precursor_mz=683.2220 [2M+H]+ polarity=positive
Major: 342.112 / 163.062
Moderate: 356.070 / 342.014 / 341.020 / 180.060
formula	C15H15N7OS
fragments	342.112 C15H16N7OS+, 180.060 C8H10N3S+, 163.062 C7H7N4O+
smiles	CCc1cc2c(NCCc3nnc4c(=O)[nH]ccn34)ncnc2s1
name	3-[2-({6-ethylthieno[2,3-d]pyrimidin-4-yl}amino)ethyl]-7H,8H-[1,2,4]triazolo[4,3-a]pyrazin-8-one
instrument	Bruker timsTOF Pro 2
collision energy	40 eV
ccs	235.8
